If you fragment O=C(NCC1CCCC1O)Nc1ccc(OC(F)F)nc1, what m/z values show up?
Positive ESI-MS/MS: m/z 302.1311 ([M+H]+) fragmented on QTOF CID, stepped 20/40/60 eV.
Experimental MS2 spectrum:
strong (>30%): 119.025 187.032 284.122 302.132
medium (5-30%): 91.030 93.045 98.097 116.108 136.051 137.035 139.031 216.114
CCS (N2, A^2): 170.2
